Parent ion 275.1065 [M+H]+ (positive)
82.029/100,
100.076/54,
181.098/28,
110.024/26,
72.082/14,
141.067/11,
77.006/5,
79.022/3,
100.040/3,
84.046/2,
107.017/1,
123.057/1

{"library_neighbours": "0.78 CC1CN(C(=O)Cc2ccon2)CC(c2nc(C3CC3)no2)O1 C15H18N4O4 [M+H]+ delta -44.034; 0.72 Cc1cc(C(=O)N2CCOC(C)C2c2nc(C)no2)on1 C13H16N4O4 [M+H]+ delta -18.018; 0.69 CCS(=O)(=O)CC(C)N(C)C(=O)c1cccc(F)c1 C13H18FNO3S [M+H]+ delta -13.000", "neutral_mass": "274.0987", "formula": "C11H18N2O4S", "precursor_ion": "C11H19N2O4S+", "fragments": "181.098 C9H13N2O2+, 141.067 C6H9N2O2+, 110.024 C5H4NO2+, 100.076 C5H10NO+, 82.029 C4H4NO+, 77.006 C2H5OS+, 72.082 C4H10N+", "groups": "amide; sulfone", "smiles": "CCS(=O)(=O)CC(C)N(C)C(=O)c1cc(C)no1", "instrument": "Bruker timsTOF Pro 2", "collision_energy": "40 eV", "ccs": "155.8"}
